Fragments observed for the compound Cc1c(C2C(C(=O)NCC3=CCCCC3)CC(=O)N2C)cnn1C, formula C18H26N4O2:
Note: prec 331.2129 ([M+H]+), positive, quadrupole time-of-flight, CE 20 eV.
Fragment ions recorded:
BEGIN PEAKS
#1 331.213 (100)
#2 300.171 (19)
#3 235.145 (12)
#4 220.108 (55)
#5 206.093 (11)
#6 194.129 (36)
#7 192.113 (11)
#8 98.060 (21)
END PEAKS
